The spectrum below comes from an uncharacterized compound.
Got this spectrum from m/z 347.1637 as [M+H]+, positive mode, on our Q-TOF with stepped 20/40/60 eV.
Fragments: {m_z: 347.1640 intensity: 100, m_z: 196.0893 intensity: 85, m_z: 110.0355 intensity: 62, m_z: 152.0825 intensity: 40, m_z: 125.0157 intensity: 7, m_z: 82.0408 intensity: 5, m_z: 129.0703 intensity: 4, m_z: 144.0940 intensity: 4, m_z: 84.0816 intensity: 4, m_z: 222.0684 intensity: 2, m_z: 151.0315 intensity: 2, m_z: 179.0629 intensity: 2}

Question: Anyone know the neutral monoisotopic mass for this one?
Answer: 346.1560
Question: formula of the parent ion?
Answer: C18H24ClN4O+
Question: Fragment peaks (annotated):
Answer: 196.0893 C11H15ClN+, 152.0825 C7H10N3O+, 144.0940 C11H12+, 129.0703 C10H9+, 125.0157 C7H6Cl+, 110.0355 C4H4N3O+, 84.0816 C5H10N+, 82.0408 C3H4N3+
Question: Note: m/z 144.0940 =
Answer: C11H12+
Question: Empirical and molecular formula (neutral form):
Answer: C18H23ClN4O
Question: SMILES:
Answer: CC(C)n1ccc(NC(=O)N2CCC(c3cccc(Cl)c3)CC2)n1
